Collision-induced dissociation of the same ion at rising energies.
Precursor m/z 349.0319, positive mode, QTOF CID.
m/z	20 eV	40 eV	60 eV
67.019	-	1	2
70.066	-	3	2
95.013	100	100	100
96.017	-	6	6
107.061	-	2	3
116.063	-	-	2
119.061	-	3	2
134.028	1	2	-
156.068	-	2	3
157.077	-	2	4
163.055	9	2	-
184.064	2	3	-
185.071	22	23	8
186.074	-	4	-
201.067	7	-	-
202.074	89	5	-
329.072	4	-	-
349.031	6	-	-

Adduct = [M+H]+
Formula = C15H12N2O4S2
Smiles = O=C(Nc1ccccc1NS(=O)(=O)c1cccs1)c1ccoc1
Name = N-[2-(thiophene-2-sulfonamido)phenyl]furan-3-carboxamide
